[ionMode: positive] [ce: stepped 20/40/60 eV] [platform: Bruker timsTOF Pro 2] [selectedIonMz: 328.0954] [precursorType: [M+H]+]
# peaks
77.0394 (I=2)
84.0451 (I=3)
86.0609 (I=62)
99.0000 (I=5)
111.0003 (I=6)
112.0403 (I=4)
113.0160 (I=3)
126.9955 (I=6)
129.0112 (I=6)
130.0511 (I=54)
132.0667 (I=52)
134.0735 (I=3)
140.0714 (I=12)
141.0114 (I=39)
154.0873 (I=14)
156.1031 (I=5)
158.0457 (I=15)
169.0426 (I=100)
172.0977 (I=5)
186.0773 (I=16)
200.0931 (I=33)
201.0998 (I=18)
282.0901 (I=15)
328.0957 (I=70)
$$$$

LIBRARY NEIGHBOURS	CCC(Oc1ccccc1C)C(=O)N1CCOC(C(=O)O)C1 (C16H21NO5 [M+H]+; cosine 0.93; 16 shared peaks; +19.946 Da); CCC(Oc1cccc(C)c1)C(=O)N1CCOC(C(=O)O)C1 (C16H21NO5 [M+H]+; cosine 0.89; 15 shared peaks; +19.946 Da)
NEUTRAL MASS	327.0874
CANDIDATE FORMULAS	C11H19F2N3O2S2 (-1.7 ppm), C15H18ClNO5 (+2.4 ppm), C15H19Cl2N3O (-7.3 ppm); 65 CHNOPSFCl formulas within 10 ppm
FORMULA	C15H18ClNO5
SMILES	CCC(Oc1ccccc1Cl)C(=O)N1CCOC(C(=O)O)C1
